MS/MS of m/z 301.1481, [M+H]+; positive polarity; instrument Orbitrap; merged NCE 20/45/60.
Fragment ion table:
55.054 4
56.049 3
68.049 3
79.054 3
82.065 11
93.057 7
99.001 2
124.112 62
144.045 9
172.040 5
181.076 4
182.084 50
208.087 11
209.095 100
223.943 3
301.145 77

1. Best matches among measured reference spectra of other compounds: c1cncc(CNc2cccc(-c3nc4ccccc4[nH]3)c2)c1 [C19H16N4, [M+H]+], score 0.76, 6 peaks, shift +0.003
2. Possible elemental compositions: C16H20N4S (-0.1 ppm), C15H22ClFN2O (+1.2 ppm), C8H24N6O2S2 (+2.0 ppm), C13H21FN4OS (-4.0 ppm), C13H27ClFO2P (-4.3 ppm); 16 CHNOPSFCl formulas within 5 ppm
3. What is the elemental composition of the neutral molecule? C16H20N4S
4. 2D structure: c1(-c2nsc(NC3CC(C)N(C4CC4)C3)n2)ccccc1
